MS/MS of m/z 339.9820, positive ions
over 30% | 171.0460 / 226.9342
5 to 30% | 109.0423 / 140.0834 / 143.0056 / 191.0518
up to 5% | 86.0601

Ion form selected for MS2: [M+H-NH3]+
Elemental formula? C13H13BrN2O5
Ring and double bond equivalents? 8
Notes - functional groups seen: amide; benzene ring; morpholine; aryl bromide
Top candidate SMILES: NC(=O)C1COCCN1C(=O)c1cc(Br)c2c(c1)OCO2
Instrument: Bruker timsTOF Pro 2
Collision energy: 40 eV
Collision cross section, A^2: 169.7
